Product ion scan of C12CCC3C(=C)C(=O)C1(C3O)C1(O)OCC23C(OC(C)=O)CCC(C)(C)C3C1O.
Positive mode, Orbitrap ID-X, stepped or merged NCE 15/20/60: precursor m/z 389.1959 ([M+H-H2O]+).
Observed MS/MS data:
BIG PEAKS: 105.0695 [C8H9+], 281.1535 [C19H21O2+], 283.1691 [C19H23O2+], 299.1640 [C19H23O3+], 311.1640 [C20H23O3+], 329.1745 [C20H25O4+] | MID-SIZE PEAKS: 79.0538 [C6H7+], 133.0643 [C9H9O+], 265.1585, 301.1798 [C19H25O3+], 343.1898 [C21H27O4+], 389.1959 [C22H29O6+]
